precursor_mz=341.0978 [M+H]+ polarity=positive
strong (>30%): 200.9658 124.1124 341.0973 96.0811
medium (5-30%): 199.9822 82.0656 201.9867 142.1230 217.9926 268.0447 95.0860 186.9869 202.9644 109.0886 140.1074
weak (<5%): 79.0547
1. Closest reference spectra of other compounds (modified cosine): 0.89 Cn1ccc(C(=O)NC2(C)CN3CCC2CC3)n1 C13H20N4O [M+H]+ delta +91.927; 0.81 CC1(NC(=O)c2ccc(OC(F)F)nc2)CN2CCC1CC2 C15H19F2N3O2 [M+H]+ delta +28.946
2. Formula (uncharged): C14H21BrN4O
3. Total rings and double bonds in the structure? 6
4. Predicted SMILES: Cc1c(Br)c(C(=O)NC2(C)CN3CCC2CC3)nn1C
5. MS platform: Bruker timsTOF Pro 2
6. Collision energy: 40 eV
7. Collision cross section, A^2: 177.4
